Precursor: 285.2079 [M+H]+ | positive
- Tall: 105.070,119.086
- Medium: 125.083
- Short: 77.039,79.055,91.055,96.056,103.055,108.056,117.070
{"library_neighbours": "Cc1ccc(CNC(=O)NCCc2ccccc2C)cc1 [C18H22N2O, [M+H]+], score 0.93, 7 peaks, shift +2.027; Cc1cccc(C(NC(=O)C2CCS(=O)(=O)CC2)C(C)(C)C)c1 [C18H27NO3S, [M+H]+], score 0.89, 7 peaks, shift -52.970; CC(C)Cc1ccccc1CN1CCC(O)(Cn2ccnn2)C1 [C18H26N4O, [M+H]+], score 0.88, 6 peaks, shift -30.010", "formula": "C17H24N4", "smiles": "Cc1ccccc1C(NCc1nccc(N)n1)C(C)(C)C", "name": "2-({[2,2-dimethyl-1-(2-methylphenyl)propyl]amino}methyl)pyrimidin-4-amine", "instrument": "Bruker timsTOF Pro 2", "collision_energy": "40 eV", "ccs": "171.3"}
